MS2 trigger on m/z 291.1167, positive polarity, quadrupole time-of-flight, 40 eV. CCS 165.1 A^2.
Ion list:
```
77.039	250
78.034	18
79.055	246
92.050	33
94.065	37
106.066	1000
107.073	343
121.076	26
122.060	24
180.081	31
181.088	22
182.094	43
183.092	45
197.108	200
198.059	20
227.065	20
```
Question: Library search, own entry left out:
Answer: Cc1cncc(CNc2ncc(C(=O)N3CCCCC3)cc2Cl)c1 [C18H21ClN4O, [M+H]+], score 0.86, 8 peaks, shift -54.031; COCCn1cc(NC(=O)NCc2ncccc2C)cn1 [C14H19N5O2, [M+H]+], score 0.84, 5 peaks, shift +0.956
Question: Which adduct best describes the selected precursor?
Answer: [M+H]+
Question: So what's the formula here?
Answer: C15H18N2O2S
Question: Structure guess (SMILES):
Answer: CCS(=O)(=O)c1ccccc1NCc1cncc(C)c1
